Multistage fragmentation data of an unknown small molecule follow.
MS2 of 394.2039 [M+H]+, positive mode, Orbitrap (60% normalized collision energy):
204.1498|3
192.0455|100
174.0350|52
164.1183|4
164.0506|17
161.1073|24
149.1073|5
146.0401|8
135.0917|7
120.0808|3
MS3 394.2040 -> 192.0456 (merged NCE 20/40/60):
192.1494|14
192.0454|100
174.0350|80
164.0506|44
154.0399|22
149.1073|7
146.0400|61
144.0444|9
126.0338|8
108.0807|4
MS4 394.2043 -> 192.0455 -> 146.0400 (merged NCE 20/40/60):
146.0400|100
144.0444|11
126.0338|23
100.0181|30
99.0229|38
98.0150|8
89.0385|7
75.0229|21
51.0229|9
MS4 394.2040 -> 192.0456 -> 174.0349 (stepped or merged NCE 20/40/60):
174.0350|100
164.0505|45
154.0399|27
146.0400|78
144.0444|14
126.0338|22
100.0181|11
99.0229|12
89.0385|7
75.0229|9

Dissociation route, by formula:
C22H25FN5O+ -(C9H19FN4)-> C13H6NO+ -(H2O)-> C13H4N+
formula	C22H24FN5O
smiles	Cc1nc(C2CCN(C(=O)c3cc(F)cc4cccnc34)CC2)c2n1CCNC2
